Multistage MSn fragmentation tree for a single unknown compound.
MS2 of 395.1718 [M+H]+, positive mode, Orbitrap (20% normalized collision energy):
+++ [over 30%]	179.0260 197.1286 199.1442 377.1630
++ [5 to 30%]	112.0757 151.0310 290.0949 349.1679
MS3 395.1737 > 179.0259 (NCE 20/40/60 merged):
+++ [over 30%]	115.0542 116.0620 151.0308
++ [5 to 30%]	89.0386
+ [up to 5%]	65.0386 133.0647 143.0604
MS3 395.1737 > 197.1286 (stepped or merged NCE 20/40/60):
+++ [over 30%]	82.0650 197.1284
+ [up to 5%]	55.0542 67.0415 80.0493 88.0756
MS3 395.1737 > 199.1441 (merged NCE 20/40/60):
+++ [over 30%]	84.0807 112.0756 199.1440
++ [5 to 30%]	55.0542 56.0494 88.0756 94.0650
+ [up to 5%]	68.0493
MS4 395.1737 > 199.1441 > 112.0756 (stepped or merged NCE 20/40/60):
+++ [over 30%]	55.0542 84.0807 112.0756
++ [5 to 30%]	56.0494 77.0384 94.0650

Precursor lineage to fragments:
C20H28ClN2O4+ -(C10H20N2O3)-> C10H8ClO+
C20H28ClN2O4+ -(C10H11ClO2)-> C10H17N2O2+
C20H28ClN2O4+ -(C10H9ClO2)-> C10H19N2O2+ -(C4H9NO)-> C6H10NO+
{"formula": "C20H27ClN2O4", "smiles": "C1CC(C(=O)N2CCOCC2)CCN1C(=O)C(O)(CC)c1cccc(Cl)c1"}
